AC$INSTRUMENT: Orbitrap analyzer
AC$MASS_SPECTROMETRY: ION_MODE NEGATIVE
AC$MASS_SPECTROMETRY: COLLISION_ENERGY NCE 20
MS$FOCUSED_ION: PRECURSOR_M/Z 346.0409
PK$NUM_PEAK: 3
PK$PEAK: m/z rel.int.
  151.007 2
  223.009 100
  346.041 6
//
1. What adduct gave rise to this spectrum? [M-H]-
2. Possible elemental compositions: C11H8F3N5O5 (+1.2 ppm), C16H11ClFN3O3 (+2.5 ppm), C11H16F3NO4S2 (+2.6 ppm), C16H14ClN3O2S (-3.9 ppm); 51 CHNOPSFCl formulas within 5 ppm
3. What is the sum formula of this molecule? C16H14ClN3O2S
4. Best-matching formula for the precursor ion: C16H13ClN3O2S-
5. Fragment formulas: 223.009 C10H8ClN2S-
6. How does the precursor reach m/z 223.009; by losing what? C6H5NO2
7. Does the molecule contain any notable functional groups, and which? amide, aniline nitrogen, benzene ring, furan, thiazole, aryl chloride
8. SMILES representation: c1ccc(CNC(=O)Cc2csc(Nc3cccc(Cl)c3)n2)o1
